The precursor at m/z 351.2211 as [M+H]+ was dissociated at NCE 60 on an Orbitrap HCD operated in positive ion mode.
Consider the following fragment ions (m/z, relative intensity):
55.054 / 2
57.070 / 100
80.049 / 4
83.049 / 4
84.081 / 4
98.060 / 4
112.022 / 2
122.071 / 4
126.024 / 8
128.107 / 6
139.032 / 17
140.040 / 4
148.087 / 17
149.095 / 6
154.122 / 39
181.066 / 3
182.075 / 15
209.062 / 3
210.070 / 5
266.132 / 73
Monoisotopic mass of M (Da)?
350.2140
Which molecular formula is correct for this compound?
C18H30N4OS
Which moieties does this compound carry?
amide, tertiary amine, aniline nitrogen, piperidine, piperazine, thiazole
Library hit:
2,2-DIMETHYL-1-(4-{4-[(PIPERIDIN-1-YL)METHYL]-1,3-THIAZOL-2-YL}PIPERAZIN-1-YL)PROPAN-1-ONE
In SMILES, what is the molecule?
c1sc(N2CCN(C(=O)C(C)(C)C)CC2)nc1CN1CCCCC1
